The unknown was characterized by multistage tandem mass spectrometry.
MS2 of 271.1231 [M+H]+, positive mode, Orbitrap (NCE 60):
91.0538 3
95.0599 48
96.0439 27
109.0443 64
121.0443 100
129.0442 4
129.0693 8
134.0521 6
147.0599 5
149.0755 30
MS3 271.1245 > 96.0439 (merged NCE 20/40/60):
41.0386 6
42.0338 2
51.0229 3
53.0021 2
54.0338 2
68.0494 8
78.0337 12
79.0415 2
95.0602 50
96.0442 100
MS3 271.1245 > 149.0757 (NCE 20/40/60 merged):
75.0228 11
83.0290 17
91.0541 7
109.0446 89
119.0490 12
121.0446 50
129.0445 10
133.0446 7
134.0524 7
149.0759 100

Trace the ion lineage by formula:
C16H16FN2O+ -(C11H10FN)-> C5H6NO+
C16H16FN2O+ -(C6H6N2O)-> C10H10F+
1. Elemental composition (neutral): C16H15FN2O
2. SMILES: O=C(Nc1ccncc1)C1(c2ccc(F)cc2)CCC1
